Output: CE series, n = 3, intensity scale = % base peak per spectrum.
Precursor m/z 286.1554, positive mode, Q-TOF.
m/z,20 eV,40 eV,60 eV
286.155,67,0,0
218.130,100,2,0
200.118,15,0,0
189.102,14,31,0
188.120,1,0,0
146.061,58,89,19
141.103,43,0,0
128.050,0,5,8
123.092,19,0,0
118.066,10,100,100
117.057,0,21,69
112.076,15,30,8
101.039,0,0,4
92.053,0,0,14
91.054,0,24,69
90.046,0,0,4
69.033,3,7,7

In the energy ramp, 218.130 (C12H16N3O+) starts as the base peak and 118.066 (C8H8N+) ends as it.
1. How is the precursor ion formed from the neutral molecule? [M+H]+
2. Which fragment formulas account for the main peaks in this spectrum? 218.130 C12H16N3O+, 200.118 C12H14N3+, 189.102 C11H13N2O+, 146.061 C9H8NO+, 141.103 C7H13N2O+, 123.092 C7H11N2+, 118.066 C8H8N+, 117.057 C8H7N+
3. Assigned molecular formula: C16H19N3O2
4. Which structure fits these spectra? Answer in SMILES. O=C(C1CC1)N1CCN(C(=O)C2CC2c2cccnc2)C1
5. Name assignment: rac-3-[(1R,2R)-2-(3-cyclopropanecarbonylimidazolidine-1-carbonyl)cyclopropyl]pyridine
